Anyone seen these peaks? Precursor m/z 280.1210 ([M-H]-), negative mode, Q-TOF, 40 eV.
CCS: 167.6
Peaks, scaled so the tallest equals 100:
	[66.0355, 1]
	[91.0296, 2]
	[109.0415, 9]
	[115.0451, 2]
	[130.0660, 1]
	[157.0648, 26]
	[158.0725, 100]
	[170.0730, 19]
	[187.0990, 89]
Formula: C15H15N5O
Smiles: n1c(-c2ccccc2)n[nH]c1CCNC(=O)c1ccc[nH]1
Name: N-[2-(3-phenyl-1H-1,2,4-triazol-5-yl)ethyl]-1H-pyrrole-2-carboxamide
